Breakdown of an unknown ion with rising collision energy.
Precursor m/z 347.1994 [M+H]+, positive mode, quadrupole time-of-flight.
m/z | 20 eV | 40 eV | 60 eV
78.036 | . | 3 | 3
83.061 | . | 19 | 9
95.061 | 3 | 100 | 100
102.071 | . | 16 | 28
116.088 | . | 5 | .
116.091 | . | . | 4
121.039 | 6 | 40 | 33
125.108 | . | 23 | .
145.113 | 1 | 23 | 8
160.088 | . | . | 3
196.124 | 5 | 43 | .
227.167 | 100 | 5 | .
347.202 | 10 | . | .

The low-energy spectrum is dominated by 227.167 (C11H20FN4+), the high-energy spectrum by 95.061 (C5H7N2+).
{"formula": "C17H23FN6O", "smiles": "CN(CC1CC(F)CN1Cc1nccn1C)C(=O)Nc1cccnc1"}
